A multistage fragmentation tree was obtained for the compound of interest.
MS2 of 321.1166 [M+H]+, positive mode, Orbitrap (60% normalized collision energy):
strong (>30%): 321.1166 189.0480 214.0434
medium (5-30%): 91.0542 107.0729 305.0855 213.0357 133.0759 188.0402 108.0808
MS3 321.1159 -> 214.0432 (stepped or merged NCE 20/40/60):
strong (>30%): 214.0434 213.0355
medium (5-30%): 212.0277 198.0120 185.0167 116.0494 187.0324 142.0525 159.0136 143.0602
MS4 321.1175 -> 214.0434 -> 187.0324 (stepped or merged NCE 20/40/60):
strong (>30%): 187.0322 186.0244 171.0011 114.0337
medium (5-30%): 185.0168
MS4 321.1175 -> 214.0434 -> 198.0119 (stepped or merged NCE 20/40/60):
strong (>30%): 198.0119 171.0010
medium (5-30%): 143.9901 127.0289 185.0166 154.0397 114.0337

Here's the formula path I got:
C18H17N4S+ -(C7H9N)-> C11H8N3S+ -(CHN)-> C10H7N2S+
C18H17N4S+ -(C7H9N)-> C11H8N3S+ -(CH4)-> C10H4N3S+
Formula: C18H16N4S
Smiles: c1(C)cc(C)nc2c1sc1c(Nc3cccc(C)c3)ncnc12
